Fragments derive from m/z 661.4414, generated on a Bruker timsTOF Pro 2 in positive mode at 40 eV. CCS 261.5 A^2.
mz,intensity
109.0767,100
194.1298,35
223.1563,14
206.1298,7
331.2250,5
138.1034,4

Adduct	[2M+H]+
Formula	C17H26N6O
Groups	lactam, secondary amine, pyrazole
Smiles	n1[nH]c(C)c(CNCC2CCC(=O)N(C)C2c2cnn(C)c2)c1C
